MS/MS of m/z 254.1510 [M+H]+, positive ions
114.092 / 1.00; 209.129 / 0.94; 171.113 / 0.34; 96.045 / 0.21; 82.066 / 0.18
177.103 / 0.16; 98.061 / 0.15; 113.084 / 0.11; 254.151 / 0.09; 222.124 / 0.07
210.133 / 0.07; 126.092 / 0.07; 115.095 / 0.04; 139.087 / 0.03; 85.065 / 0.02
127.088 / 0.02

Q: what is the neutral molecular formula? C12H19N3O3
Determine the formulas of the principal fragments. 209.129 C11H17N2O2+; 171.113 C8H15N2O2+; 114.092 C6H12NO+
Which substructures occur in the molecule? amide; methoxy; tertiary amine; pyrrolidine
Candidate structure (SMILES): COCC1(C(N)=O)CCCN1Cc1ncc(C)o1
MS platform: Bruker timsTOF Pro 2
Which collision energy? stepped 20/40/60 eV
Collision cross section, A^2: 153.7
